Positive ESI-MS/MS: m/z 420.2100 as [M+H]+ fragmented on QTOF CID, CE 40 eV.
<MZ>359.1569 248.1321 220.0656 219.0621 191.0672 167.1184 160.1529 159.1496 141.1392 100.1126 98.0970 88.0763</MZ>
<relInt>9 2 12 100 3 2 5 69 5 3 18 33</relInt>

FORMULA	C22H27F2N3O3
SMILES	c1ccc(F)c(Oc2ccc(CNC(=O)N3CCN(CCO)C(C)(C)C3)cc2F)c1
